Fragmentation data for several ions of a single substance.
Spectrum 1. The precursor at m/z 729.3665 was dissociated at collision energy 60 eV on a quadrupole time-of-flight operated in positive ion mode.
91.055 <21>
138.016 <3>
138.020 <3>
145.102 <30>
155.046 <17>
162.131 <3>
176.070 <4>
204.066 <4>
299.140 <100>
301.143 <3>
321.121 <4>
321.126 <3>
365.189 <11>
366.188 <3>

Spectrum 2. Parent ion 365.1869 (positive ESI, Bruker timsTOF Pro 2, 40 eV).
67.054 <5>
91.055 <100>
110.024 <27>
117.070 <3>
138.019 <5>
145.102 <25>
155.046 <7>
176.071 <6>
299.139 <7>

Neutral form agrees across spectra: 364.1796 from 729.3665 as [2M+H]+; 364.1796 from 365.1869 as [M+H]+.
From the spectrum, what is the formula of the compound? C22H24N2O3. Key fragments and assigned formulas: from the [M+H]+ precursor, 299.139 C17H19N2O3+; 155.046 C6H7N2O3+; 145.102 C11H13+; 110.024 C5H4NO2+; 91.055 C7H7+. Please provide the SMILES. O=C(CN1C(=O)C2C3C=CC(C3)C2C1=O)NCC1(c2ccccc2)CCC1.
